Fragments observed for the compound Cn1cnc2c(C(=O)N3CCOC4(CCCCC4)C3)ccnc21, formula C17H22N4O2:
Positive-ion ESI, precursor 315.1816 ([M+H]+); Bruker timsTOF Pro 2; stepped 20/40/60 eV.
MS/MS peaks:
132.0565,97.2 = C7H6N3+|159.0676,34.8 = C8H7N4+|160.0522,84.8 = C8H6N3O+|178.0622,21.6|203.0937,100.0 = C10H11N4O+|221.1040,64.9 = C10H13N4O2+|297.1719,26.0 = C17H21N4O+|315.1821,93.2 = C17H23N4O2+
Collision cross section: 176.9
